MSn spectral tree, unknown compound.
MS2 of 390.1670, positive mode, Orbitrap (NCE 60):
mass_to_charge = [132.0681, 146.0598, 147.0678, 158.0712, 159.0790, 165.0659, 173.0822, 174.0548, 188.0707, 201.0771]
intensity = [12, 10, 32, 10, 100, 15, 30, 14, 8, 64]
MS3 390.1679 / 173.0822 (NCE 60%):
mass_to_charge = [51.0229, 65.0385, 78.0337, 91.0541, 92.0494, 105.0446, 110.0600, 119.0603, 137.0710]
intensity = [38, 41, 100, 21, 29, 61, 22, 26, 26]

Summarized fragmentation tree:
C20H20N7O2+, minus C11H11N3O2 gives C9H9N4+
Question: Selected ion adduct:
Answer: [M+H]+
Question: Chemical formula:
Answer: C20H19N7O2
Question: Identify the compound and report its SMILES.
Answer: COc1ccc(-n2nnc(C(=O)NCc3ccnc(-n4ccnc4)c3)c2C)cc1
